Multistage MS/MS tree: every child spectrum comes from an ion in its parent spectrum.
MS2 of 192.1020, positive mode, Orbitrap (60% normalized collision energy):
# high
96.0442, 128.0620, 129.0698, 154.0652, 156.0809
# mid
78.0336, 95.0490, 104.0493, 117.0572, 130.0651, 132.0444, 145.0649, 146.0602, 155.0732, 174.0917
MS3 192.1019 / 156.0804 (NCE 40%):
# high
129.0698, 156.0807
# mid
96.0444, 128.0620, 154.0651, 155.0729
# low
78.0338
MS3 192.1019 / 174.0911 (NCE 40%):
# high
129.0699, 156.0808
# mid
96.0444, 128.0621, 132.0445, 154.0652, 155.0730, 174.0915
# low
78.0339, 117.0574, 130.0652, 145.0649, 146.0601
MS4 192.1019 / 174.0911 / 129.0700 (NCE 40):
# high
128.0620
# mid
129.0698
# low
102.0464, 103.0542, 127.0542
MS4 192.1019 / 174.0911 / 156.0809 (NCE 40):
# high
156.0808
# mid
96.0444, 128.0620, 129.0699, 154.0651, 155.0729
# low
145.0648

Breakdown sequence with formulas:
C11H14NO2+, minus H4O2 gives C11H10N+
C11H14NO2+, minus H2O gives C11H12NO+, minus CH3NO gives C10H9+
C11H14NO2+, minus H2O gives C11H12NO+, minus H2O gives C11H10N+
Ionized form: [M+H]+
Write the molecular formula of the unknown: C11H13NO2
Annotated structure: O=C(O)c1ccccc1N1CCCC1
